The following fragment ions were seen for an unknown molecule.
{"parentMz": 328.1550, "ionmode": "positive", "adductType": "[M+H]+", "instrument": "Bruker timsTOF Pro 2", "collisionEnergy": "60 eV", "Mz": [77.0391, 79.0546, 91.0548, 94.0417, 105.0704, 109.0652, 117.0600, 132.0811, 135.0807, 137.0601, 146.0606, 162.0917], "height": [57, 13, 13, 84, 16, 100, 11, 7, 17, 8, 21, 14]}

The [M+H]+ assignment implies a neutral mass of 328.1550 - 1.0073 = 327.1477 Da.
With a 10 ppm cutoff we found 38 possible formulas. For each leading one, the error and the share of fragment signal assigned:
C12H21N7O2S -0.1 ppm, 97%
C16H22FNO5 -1.5 ppm, 97%
C19H21NO4 +2.0 ppm, 97%
C14H22ClN5O2 +4.6 ppm, 97%
C13H22N5O3P +5.2 ppm, 97%
Candidate C19H21NO4 preferred (+2.0 ppm, RDBE 10); candidates such as C12H21N7O2S achieve the same coverage only with more heteroatom kinds.
MS2 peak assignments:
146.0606 C9H8NO+, loss of C10H14O3
135.0807 C9H11O+, loss of C10H11NO3
109.0652 C7H9O+, loss of C12H13NO3
94.0417 C6H6O+, loss of C13H16NO3
77.0391 C6H5+, loss of C13H17NO4; phenyl
Which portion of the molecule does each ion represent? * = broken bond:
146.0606 *Oc1cccc2c1CCN(*)C2
109.0652 *c1cccc(OC)c1
94.0417 *Oc1cccc(*)c1
77.0391 *c1cccc(*)c1
Pretty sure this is COc1cccc(C(C(=O)O)N2CCc3c(cccc3OC)C2)c1 - formula checks out as C19H21NO4.
